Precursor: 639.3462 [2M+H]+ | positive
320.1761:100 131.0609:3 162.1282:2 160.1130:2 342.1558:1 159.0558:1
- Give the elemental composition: C20H21N3O
- Exercise: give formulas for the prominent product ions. 320.1761 C20H22N3O+
- Can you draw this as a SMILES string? CC1CC(c2ccccc2)CN1C(=O)Cc1c[nH]c2ncccc12
- Which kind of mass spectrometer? Bruker timsTOF Pro 2
- Energy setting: 20/40/60 eV combined
- CCS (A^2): 271.1
